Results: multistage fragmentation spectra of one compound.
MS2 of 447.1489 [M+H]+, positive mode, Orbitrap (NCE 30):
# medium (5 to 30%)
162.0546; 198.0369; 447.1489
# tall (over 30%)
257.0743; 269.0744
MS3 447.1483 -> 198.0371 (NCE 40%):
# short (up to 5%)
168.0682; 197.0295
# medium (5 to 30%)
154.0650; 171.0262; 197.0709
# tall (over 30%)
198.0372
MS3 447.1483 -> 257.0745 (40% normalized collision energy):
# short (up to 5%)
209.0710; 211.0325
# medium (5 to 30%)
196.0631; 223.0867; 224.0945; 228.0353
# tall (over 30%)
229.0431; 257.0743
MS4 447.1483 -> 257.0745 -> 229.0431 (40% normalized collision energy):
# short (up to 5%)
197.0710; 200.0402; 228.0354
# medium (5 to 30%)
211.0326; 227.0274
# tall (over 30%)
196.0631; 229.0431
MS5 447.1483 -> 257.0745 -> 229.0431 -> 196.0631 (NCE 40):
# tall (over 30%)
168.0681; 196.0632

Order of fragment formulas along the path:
C24H23N4O3S+ -(C12H15N3O3)-> C12H8NS+
C24H23N4O3S+ -(C10H10N2O2)-> C14H13N2OS+ -(C2H4)-> C12H9N2OS+ -(HS)-> C12H8N2O+
- Provide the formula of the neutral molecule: C24H22N4O3S
- Structure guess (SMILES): CCN1C(=O)c2cccnc2Sc2cc(CNC(=O)c3ccc(NC(C)=O)cc3)ccc21
- So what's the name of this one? 4-ACETAMIDO-N-[(6-ETHYL-5-OXO-5,6-DIHYDROPYRIDO[2,3-B][1,5]BENZOTHIAZEPIN-9-YL)METHYL]BENZAMIDE
